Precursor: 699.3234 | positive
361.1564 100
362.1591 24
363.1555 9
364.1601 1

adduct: [2M+Na]+
formula: C17H26N2O3S
instrument: Bruker timsTOF Pro 2
collision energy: 20 eV
ccs: 265.1
